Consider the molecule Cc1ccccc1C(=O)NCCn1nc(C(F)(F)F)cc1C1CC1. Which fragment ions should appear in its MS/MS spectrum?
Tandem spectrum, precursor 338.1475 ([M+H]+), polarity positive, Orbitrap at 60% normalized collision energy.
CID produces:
strong (>30%): 91.0538 119.0488
medium (5-30%): 109.0644 162.0912
weak (<5%): 107.0488 109.0445
